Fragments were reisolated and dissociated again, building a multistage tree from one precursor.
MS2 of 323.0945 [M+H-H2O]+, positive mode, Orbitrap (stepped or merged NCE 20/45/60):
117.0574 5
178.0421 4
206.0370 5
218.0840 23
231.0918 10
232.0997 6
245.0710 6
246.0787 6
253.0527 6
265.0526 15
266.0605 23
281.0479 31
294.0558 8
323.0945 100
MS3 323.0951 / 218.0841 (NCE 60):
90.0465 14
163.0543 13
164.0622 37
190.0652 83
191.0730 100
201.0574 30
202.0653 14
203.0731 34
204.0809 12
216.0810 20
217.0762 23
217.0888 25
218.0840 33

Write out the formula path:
C19H16ClN2O+, minus C4H6ClO gives C15H10N2+
Give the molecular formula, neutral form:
C19H17ClN2O2
Translate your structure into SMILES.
CCCN1C(=O)C(O)(c2c[nH]c3ccccc23)c2cc(Cl)ccc21
